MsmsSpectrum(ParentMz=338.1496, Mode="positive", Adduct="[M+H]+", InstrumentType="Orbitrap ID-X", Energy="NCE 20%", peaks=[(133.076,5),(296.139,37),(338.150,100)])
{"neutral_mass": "337.1426", "formula": "C19H19N3O3", "name": "Talampanel", "smiles": "c12cc3c(cc1OCO2)CC(C)N(C(C)=O)N=C3c1ccc(N)cc1"}
